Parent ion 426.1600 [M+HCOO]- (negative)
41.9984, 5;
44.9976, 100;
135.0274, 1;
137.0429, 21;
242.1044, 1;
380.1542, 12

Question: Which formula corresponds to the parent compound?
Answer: C20H23N5OS
Question: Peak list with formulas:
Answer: 380.1542 C20H22N5OS-; 137.0429 C8H9S-; 41.9984 CNO-
Question: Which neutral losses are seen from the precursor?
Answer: CH2O2 (formic acid from the adduct) to 380.1542
Question: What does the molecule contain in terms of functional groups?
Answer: amide, pyridine, piperidine, thiophene
Question: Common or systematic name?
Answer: N-(1-{[1,2,4]TRIAZOLO[4,3-A]PYRIDIN-3-YL}PIPERIDIN-4-YL)-4,5,6,7-TETRAHYDRO-1-BENZOTHIOPHENE-2-CARBOXAMIDE
Question: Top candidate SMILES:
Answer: O=C(NC1CCN(c2nnc3ccccn23)CC1)c1cc2c(s1)CCCC2
Question: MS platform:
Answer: Orbitrap ID-X, MSn scans merged into one pseudo-MS2
Question: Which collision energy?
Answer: NCE 15/20/40/60 merged
